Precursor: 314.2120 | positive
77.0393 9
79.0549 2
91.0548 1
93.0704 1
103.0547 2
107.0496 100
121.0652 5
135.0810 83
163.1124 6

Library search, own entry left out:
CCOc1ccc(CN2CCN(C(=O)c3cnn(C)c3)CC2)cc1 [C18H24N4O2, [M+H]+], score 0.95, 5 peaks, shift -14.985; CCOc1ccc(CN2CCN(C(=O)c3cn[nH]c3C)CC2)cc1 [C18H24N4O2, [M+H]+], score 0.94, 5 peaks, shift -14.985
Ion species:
[M+H]+
Elemental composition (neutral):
C20H27NO2
Interpreted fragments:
163.1124 C11H15O+, 135.0810 C9H11O+, 121.0652 C8H9O+, 107.0496 C7H7O+, 77.0393 C6H5+
Identity:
[(4-ethoxyphenyl)methyl]({1-[3-(propan-2-yloxy)phenyl]ethyl})amine
Assigned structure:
CCOc1ccc(CNC(C)c2cccc(OC(C)C)c2)cc1
MS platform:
Bruker timsTOF Pro 2
Which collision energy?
20/40/60 eV combined
CCS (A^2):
187.9
